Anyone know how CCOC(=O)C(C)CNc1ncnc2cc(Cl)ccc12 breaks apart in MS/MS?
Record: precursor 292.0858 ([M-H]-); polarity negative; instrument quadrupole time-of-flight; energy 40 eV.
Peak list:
# over 30%
151.0067; 178.0176
# 5 to 30%
142.0413
